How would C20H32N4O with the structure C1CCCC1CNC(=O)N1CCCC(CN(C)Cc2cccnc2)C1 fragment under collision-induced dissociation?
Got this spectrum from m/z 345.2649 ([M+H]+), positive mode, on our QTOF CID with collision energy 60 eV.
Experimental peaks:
65.0388 (67), 82.0655 (21), 84.0810 (46), 92.0499 (999), 94.0657 (211), 96.0811 (62), 98.0969 (136), 135.0927 (56), 153.1027 (29), 187.1230 (36)
CCS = 187.0
